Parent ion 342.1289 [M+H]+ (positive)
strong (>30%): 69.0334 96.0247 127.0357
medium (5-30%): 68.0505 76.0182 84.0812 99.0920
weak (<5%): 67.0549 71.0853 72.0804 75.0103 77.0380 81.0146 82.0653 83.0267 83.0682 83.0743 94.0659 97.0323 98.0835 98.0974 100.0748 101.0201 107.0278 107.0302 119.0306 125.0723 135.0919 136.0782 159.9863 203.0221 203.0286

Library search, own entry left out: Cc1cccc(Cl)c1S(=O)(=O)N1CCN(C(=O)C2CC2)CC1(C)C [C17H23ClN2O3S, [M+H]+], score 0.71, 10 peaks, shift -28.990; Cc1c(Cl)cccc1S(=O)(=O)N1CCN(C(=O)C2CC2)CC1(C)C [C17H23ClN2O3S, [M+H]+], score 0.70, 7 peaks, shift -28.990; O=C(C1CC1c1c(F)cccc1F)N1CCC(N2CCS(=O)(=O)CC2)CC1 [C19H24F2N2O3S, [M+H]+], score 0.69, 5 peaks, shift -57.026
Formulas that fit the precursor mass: C15H20FN3O3S (+2.0 ppm), C12H25Cl2N5S (+2.5 ppm), C14H22ClF2NO4 (+3.2 ppm), C8H20F4N5O3P (-6.9 ppm), C15H17F2N3O4 (+8.5 ppm); 66 CHNOPSFCl formulas within 10 ppm
Molecular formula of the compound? C15H20FN3O3S
To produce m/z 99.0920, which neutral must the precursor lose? C10H10FNO3S
Key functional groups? amide; sulfonamide; pyridine; piperazine; aryl fluoride
Output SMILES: CC1(C)CN(C(=O)C2CC2)CCN1S(=O)(=O)c1cncc(F)c1
MS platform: Bruker timsTOF Pro 2
Which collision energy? 60 eV
Collision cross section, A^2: 174.2
